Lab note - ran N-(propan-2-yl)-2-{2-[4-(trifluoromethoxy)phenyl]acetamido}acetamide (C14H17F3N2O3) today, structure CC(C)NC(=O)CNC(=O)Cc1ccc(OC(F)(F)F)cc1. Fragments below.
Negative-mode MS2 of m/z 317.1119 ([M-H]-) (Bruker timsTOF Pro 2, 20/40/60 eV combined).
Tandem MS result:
141.067 [999] C6H9N2O2-; 84.991 [882] CF3O-; 175.038 [323] C8H6F3O-; 115.088 [311] C5H11N2O-; 317.112 [210] C14H16F3N2O3-; 201.017 [118] C9H4F3O2-
